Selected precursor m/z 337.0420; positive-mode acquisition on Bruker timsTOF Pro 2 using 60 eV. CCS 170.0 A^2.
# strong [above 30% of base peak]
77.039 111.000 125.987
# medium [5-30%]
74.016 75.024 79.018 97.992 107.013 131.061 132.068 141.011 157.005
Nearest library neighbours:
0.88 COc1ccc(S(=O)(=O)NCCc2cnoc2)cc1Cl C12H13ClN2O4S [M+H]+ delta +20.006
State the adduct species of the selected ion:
[M+H]+
Monoisotopic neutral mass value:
336.0335
What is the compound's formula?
C15H13ClN2O3S
Diagnostic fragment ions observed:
77.039 = phenyl
Annotated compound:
1-(4-chloro-3-methoxybenzenesulfonyl)-2-methyl-1H-1,3-benzodiazole
Report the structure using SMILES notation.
COc1cc(S(=O)(=O)n2c(C)nc3ccccc32)ccc1Cl
